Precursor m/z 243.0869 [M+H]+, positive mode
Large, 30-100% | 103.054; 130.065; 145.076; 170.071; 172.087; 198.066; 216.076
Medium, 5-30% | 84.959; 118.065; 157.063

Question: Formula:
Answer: C12H10N4O2
Question: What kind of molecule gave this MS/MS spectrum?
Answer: Organoheterocyclic compounds > Pteridines and derivatives
Question: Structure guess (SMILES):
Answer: Cc1cc2nc3c(=O)[nH]c(=O)nc-3[nH]c2cc1C
Question: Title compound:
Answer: isolumichrome
Question: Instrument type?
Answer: Orbitrap ID-X
Question: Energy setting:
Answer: 60% (normalized)
